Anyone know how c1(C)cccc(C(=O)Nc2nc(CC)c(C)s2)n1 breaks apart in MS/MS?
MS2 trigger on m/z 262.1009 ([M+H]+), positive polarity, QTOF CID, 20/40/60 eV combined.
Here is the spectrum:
262.1020:1.00 <C13H16N3OS+>;92.0501:0.90 <C6H6N+>;120.0451:0.14 <C7H6NO+>;244.0910:0.12 <C13H14N3S+>;94.0658:0.08 <C6H8N+>;65.0397:0.05;169.0440:0.03 <C7H9N2OS+>
